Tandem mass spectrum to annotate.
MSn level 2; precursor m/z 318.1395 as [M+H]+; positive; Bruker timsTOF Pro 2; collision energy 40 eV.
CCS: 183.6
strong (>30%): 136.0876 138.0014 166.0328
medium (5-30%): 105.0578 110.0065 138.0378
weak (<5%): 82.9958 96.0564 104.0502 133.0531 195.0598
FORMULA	C15H19N5OS
NAME	N-[2-(4-cyclopropyl-4H-1,2,4-triazol-3-yl)ethyl]-6-(ethylsulfanyl)pyridine-3-carboxamide
SMILES	CCSc1ccc(C(=O)NCCc2nncn2C2CC2)cn1
